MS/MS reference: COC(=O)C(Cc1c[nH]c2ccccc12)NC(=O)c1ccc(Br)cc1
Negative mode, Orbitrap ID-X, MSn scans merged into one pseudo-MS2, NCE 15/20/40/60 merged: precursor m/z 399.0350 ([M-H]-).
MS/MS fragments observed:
78.9185 999
193.9601 247
237.9498 829
269.9759 377
399.0341 25
